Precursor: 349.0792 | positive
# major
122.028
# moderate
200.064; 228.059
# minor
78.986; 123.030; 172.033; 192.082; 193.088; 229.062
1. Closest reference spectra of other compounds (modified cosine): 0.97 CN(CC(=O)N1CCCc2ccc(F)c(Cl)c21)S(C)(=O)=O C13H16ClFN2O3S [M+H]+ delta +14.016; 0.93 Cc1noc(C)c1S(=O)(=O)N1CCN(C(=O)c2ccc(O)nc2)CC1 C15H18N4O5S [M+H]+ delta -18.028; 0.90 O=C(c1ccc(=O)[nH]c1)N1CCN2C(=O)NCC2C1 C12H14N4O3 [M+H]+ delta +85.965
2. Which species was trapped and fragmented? [M+H]+
3. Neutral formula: C14H18ClFN2O3S
4. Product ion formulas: 228.059 C11H12ClFNO+, 200.064 C10H12ClFN+, 192.082 C11H11FNO+, 122.028 C3H8NO2S+
5. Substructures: amide, sulfonamide, benzene ring, aryl fluoride, aryl chloride
6. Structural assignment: Cc1c(F)cc(Cl)c2c1CCCN2C(=O)CN(C)S(C)(=O)=O
7. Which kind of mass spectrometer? Bruker timsTOF Pro 2
8. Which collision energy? 40 eV
9. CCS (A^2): 172.7
